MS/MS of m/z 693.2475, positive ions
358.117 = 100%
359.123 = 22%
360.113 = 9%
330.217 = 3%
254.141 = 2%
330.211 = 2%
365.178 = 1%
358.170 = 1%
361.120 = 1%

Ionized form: [2M+Na]+. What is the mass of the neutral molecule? 335.1288. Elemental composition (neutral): C18H22ClNO3. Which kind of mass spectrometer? Bruker timsTOF Pro 2. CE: 60 eV. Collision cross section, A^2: 261.5.
